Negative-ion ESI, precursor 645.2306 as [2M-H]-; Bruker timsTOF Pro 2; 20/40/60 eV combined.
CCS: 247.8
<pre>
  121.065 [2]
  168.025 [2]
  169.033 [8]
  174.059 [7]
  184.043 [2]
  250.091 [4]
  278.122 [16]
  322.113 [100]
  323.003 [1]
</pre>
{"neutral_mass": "323.1191", "formula": "C16H21NO4S", "precursor_ion": "C32H41N2O8S2-", "smiles": "CC1=C(C)CN(S(=O)(=O)c2ccc(CCC(=O)O)cc2)CC1"}
